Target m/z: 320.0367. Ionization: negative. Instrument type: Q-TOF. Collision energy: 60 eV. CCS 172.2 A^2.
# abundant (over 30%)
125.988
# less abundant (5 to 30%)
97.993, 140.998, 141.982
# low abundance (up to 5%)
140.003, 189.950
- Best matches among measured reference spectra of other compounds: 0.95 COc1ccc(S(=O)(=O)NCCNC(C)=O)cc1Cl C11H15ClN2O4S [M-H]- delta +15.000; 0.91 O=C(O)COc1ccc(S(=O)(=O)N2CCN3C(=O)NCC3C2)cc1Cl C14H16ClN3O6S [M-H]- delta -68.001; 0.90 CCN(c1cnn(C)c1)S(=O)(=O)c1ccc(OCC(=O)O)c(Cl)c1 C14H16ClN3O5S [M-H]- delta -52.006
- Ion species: [M-H]-
- Molecular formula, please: C12H16ClNO5S
- For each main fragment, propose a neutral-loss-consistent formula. 189.950 C6H3ClO3S-
- Proposed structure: COc1ccc(S(=O)(=O)NC2CC(O)C(O)C2)cc1Cl
